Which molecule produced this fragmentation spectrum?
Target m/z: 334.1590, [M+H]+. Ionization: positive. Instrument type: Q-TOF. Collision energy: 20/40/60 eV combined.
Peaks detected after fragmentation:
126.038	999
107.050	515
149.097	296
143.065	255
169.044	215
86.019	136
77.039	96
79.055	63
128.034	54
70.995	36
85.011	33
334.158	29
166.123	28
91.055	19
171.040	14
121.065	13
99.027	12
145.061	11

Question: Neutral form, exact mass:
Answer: 333.1511
Question: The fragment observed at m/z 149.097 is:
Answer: C10H13O+
Question: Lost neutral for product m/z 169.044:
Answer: C10H15NO
Question: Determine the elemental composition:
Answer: C17H23N3O2S
Question: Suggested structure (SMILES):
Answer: Cc1sc(CNC(=O)NCc2ccccc2OC(C)C)nc1C
Question: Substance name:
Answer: 3-[(4,5-dimethyl-1,3-thiazol-2-yl)methyl]-1-{[2-(propan-2-yloxy)phenyl]methyl}urea
